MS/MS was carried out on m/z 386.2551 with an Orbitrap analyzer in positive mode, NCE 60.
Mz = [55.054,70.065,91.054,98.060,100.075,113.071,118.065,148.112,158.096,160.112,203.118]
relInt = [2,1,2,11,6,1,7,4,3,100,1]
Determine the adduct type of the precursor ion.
[M+H]+
Formulas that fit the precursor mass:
C21H31N5O2 (+0.1 ppm), C21H39NOS2 (+1.3 ppm), C16H32ClN9 (+2.3 ppm), C15H37Cl2N7 (-2.4 ppm); 16 CHNOPSFCl formulas within 5 ppm
Best-fit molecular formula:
C21H31N5O2
Any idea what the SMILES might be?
N1(C(=O)N2CCN(C(=O)NCc3ccccc3N3CCCC3)CC2)CCCC1
